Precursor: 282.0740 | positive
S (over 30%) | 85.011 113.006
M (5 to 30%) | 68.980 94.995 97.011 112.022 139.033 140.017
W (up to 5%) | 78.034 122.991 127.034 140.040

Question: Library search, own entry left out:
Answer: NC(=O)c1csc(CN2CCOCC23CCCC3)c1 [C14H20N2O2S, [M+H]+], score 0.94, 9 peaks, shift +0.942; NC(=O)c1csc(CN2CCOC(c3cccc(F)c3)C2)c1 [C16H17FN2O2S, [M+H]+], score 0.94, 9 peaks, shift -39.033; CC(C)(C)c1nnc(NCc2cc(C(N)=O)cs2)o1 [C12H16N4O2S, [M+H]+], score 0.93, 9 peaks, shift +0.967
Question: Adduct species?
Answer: [M+H]+
Question: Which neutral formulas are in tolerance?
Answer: C9H16FN3O2S2 (-0.3 ppm), C12H15N3OS2 (+3.8 ppm), C9H11ClF3N5 (+4.3 ppm), C11H12ClN5O2 (-4.4 ppm); 42 CHNOPSFCl formulas within 10 ppm
Question: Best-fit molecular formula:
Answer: C12H15N3OS2
Question: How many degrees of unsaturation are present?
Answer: 7
Question: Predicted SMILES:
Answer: CC(C)c1cnc(NCc2cc(C(N)=O)cs2)s1
Question: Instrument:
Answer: Bruker timsTOF Pro 2
Question: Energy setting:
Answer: 60 eV
